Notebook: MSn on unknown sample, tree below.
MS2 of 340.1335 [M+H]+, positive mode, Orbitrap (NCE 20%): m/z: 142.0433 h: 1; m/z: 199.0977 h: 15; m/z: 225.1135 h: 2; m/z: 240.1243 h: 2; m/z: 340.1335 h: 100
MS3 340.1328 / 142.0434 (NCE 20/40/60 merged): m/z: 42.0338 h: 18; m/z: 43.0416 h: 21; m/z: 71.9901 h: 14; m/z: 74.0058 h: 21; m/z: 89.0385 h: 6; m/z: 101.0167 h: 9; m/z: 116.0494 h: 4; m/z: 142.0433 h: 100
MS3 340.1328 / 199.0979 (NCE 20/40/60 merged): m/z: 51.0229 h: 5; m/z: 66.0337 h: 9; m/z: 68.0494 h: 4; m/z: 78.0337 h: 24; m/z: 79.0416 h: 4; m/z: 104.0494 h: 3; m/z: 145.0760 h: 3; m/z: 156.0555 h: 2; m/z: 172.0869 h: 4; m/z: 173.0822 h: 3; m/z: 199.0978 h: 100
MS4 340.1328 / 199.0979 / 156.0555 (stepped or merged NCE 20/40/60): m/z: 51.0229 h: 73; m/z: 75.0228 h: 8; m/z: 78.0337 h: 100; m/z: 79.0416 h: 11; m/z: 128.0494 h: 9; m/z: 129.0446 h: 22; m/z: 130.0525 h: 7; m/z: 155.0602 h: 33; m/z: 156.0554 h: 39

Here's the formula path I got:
C16H18N7S+, minus C11H10N4 gives C5H8N3S+
C16H18N7S+, minus C5H7N3S gives C11H11N4+, minus C2H5N gives C9H6N3+
{"formula": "C16H17N7S", "smiles": "C1CN(c2nc(C)ns2)CCN1c1ccc(-c2cccnc2)nn1"}
